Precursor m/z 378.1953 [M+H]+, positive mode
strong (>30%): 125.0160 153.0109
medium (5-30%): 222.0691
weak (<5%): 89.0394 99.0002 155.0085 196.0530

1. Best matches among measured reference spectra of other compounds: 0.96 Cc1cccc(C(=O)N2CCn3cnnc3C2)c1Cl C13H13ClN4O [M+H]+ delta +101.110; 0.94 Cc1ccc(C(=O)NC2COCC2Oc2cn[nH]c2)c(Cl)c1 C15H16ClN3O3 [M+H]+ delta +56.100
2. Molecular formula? C20H28ClN3O2
3. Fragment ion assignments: 222.0691 C12H13ClNO+, 153.0109 C8H6ClO+, 125.0160 C7H6Cl+
4. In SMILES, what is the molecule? Cc1ccc(C(=O)N2CCN(C(C)C(=O)N3CCCCC3)CC2)cc1Cl
5. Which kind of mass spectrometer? Bruker timsTOF Pro 2
6. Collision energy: 60 eV
7. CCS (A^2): 198.7
